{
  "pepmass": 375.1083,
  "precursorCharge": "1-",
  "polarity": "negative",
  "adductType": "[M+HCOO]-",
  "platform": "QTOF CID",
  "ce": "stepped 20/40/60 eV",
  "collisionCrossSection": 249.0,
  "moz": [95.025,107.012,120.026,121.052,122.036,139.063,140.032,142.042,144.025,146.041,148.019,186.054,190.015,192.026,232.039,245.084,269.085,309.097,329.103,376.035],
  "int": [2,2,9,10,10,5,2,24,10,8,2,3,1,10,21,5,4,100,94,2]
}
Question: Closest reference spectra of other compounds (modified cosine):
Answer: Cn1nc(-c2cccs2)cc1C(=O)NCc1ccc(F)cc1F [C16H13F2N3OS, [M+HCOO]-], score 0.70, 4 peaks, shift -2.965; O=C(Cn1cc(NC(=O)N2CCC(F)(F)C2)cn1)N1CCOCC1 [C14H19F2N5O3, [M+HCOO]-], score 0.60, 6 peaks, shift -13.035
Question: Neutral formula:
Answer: C14H14F4N4O
Question: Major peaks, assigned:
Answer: 329.103 C14H13F4N4O-, 309.097 C14H12F3N4O-, 232.039 C10H6F4NO-
Question: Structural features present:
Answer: urea; benzene ring; pyrazole; trifluoromethyl; aryl fluoride
Question: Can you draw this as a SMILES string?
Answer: Cn1cc(NC(=O)NC(CC(F)(F)F)c2ccc(F)cc2)cn1
